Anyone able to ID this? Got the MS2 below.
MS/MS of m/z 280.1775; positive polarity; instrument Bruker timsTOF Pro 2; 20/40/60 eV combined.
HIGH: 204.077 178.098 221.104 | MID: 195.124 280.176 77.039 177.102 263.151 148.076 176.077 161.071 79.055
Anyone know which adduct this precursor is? [M+H]+
Neutral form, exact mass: 279.1695
State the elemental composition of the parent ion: C13H22N5O2+
Annotated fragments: 263.151 C13H19N4O2+; 221.104 C10H13N4O2+; 204.077 C10H10N3O2+; 195.124 C9H15N4O+; 178.098 C9H12N3O+; 161.071 C9H9N2O+; 148.076 C9H10NO+
Which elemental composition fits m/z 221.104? C10H13N4O2+
Losses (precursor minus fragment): H3N (ammonia) to 263.151
Suggest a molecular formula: C13H21N5O2
rdbe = 6
Contained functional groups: amide; urea; piperidine; pyrazole
Which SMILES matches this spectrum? CC(C)NC(=O)N1CCCC(c2cc(C(N)=O)[nH]n2)C1
